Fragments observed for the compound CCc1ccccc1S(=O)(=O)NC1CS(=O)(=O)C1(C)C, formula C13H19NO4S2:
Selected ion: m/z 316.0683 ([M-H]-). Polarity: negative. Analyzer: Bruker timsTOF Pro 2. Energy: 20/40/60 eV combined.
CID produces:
63.9636 3 O2S-
169.0331 23 C8H9O2S-
210.0602 22 C10H12NO2S-
238.0915 100 C12H16NO2S-
316.0690 3 C13H18NO4S2-
